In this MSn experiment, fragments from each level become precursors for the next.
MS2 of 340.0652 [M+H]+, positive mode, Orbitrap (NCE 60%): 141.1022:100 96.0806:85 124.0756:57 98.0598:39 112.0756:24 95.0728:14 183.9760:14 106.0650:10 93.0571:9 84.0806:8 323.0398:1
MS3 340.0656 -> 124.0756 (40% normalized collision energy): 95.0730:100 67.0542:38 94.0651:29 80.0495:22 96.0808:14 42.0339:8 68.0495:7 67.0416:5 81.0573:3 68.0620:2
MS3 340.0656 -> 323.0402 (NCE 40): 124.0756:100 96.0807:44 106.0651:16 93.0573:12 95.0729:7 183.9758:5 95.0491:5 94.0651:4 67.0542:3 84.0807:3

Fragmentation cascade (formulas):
C14H19BrN3O2+ -(C7H9BrN2O)-> C7H10NO+
C14H19BrN3O2+ -(H3N)-> C14H16BrN2O2+
Formula	C14H18BrN3O2
Smiles	NC(=O)C1CCN(CC(=O)Nc2ccc(Br)cc2)CC1
